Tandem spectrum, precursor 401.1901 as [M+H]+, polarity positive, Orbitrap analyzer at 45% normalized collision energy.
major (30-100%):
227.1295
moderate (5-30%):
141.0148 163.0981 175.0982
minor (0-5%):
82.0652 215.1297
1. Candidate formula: C20H22F2N6O
2. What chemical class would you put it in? Benzene and substituted derivatives / Benzoic acids and derivatives
3. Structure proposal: CCc1c[nH]c2ncnc(N3CCC(N)(CNC(=O)c4ccc(F)cc4F)C3)c12
